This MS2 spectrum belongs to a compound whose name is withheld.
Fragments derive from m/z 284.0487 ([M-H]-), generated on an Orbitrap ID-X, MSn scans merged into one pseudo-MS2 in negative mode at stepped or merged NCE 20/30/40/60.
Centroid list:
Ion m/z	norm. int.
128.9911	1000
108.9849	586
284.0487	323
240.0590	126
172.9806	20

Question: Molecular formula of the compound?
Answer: C13H13ClFNO3
Question: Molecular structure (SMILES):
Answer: CC1(C(=O)O)CCN(C(=O)c2ccc(Cl)cc2F)C1
